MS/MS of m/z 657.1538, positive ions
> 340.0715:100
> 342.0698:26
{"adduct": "[2M+Na]+", "formula": "C17H16ClNO3", "precursor_ion": "C34H32Cl2N2NaO6+", "instrument": "Bruker timsTOF Pro 2", "collision_energy": "stepped 20/40/60 eV", "ccs": "233.4"}
